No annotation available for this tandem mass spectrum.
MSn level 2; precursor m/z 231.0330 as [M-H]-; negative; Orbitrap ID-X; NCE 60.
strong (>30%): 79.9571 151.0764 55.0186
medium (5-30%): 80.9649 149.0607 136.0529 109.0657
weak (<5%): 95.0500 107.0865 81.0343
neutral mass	232.0405
precursor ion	C9H11O5S-
fragments	151.0764 C9H11O2-, 149.0607 C9H9O2-, 136.0529 C8H8O2-, 80.9649 HO3S-, 79.9571 O3S-
neutral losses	O3S (sulfur trioxide) to 151.0764
diagnostic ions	79.9571 = SO3 radical anion
formula	C9H12O5S
rdbe	4
groups	phenol, sulfate ester, benzene ring
smiles	Cc1cc(OS(=O)(=O)O)c(C)c(O)c1C
